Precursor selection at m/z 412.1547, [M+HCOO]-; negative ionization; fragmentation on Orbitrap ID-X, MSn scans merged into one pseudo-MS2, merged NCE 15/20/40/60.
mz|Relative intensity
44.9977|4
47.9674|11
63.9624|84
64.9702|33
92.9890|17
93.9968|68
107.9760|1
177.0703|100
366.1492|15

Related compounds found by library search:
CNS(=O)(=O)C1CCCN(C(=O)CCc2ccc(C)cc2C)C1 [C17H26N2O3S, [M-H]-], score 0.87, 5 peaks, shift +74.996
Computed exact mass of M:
367.1566
What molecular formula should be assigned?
C17H25N3O4S
Which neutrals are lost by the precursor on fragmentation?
CH2O2 (formic acid from the adduct) to 366.1492
Which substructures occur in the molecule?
sulfonamide, urea, benzene ring, piperidine
What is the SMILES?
CNS(=O)(=O)C1CCN(C(=O)NC2COc3c(C)cccc3C2)CC1
